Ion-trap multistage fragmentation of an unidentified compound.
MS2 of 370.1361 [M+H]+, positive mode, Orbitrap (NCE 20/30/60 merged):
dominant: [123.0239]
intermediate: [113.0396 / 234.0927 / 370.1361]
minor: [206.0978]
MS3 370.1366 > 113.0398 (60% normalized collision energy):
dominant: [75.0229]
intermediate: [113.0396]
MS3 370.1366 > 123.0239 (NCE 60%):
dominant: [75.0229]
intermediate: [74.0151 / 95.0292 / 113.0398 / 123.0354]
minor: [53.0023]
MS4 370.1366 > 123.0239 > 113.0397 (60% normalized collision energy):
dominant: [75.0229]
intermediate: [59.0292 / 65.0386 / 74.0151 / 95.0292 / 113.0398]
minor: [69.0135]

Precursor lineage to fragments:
C20H18F2N3O2+ -(C13H14FN3O)-> C7H4FO+
{"formula": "C20H17F2N3O2", "smiles": "O=C(c1ccc(F)cc1)N1CCCC(c2nc(-c3ccc(F)cc3)no2)C1", "name": "(R)-ADX-47273"}
